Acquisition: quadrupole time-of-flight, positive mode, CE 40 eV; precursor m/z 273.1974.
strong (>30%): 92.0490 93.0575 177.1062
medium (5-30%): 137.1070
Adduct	[M+H-NH3]+
Formula	C17H27N3O
Precursor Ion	C17H25N2O+
Smiles	CCN(Cc1ccncc1)C(=O)C(N)CC1CCCCC1
